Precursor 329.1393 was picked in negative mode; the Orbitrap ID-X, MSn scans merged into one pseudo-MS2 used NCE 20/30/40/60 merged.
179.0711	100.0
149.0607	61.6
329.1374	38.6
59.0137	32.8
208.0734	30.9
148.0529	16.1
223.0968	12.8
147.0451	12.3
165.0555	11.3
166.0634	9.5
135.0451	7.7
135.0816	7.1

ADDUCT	[M-H]-
NEUTRAL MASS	330.1467
CANDIDATE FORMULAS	C19H22O5 (-0.4 ppm), C10H24F2N6S2 (-1.9 ppm), C20H23FOS (+3.7 ppm); 26 CHNOPSFCl formulas within 5 ppm
FORMULA	C19H22O5
PRECURSOR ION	C19H21O5-
FRAGMENTS	223.0968 C12H15O4-, 208.0734 C11H12O4-, 179.0711 C10H11O3-, 165.0555 C9H9O3-, 149.0607 C9H9O2-, 148.0529 C9H8O2-, 147.0451 C9H7O2-, 59.0137 C2H3O2-
RDBE	9
CLASS	Methoxyphenols
NP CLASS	Shikimates and Phenylpropanoids; Diarylheptanoids
GROUPS	ester; phenol; methoxy; benzene ring
SMILES	C(COC(=O)CCc1ccc(O)cc1)Cc1ccc(O)c(OC)c1
NAME	3-(4-hydroxy-3-methoxyphenyl)propyl 3-(4-hydroxyphenyl)propanoate
REPORTED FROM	Dendrobium plicatile
